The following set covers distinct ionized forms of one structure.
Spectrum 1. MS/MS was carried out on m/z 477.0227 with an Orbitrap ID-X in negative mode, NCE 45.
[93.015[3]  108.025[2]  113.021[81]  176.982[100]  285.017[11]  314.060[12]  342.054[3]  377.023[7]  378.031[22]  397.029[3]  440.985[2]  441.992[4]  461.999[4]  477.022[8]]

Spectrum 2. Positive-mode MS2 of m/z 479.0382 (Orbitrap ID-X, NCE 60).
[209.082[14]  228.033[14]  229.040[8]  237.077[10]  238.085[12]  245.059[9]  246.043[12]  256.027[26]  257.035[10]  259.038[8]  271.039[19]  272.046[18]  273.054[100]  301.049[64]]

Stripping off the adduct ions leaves 478.0300 from 477.0227 as [M-H]-, 478.0309 from 479.0382 as [M+H]+.
{"formula": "C20H13ClF2N4O4S", "fragments": "from the [M-H]- precursor, 461.999 C19H9ClF2N4O4S-, 441.992 C19H8ClFN4O4S-, 176.982 C6H3F2O2S-, 113.021 C6H3F2-", "name": "PI3K/mTOR Inhibitor-2", "smiles": "COc1ncc(-c2ccc3ncc(Cl)c(=O)n3c2)cc1NS(=O)(=O)c1ccc(F)cc1F"}
